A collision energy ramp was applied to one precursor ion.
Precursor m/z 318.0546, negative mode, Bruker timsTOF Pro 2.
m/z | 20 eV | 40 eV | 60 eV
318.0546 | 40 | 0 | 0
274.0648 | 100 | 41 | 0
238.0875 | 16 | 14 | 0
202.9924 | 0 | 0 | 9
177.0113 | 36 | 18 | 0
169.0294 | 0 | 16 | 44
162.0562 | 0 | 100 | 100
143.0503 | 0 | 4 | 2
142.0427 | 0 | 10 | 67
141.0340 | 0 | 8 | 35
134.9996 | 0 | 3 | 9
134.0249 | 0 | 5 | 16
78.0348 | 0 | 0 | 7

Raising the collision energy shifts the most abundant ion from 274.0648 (C15H13ClNO2-) to 162.0562 (C9H8NO2-).
Adduct: [M-H]-
Formula: C16H14ClNO4
Smiles: O=C(O)C1CCCN1C(=O)c1ccc(-c2ccccc2Cl)o1
Name: (2R)-1-[5-(2-chlorophenyl)furan-2-carbonyl]pyrrolidine-2-carboxylic acid
